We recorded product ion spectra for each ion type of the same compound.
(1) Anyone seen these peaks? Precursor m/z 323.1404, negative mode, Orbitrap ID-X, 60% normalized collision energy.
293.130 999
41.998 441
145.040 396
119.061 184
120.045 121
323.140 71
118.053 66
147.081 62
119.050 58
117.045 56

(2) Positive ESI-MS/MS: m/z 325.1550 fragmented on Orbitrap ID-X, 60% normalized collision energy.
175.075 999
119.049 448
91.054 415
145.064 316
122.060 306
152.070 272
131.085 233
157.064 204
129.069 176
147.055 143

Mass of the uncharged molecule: 324.1477 from 323.1404 as [M-H]-, 324.1477 from 325.1550 as [M+H]+.
1. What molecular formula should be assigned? C19H20N2O3
2. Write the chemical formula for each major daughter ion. from the [M-H]- precursor, 293.130 C18H17N2O2-; 145.040 C8H5N2O-; 120.045 C7H6NO-; 119.061 C7H7N2-; 41.998 CNO-
3. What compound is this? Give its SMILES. O=C(Nc1cnc2c(c1)COCC2)c1cccc(C2CCOC2)c1
